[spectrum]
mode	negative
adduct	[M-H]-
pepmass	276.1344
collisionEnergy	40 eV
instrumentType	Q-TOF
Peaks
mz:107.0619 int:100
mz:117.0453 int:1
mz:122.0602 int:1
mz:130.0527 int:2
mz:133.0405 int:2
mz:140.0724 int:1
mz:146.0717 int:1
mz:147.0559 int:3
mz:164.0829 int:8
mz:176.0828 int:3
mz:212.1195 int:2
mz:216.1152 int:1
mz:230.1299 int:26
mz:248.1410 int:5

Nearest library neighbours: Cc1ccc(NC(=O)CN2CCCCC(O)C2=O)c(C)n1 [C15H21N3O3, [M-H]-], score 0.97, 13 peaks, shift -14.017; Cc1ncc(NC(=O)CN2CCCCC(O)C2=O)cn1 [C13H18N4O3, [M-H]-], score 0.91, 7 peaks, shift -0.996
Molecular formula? C14H19N3O3
Formula, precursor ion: C14H18N3O3-
Give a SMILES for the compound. N(C(=O)CN1CCCCC(O)C1=O)c1cccnc1C
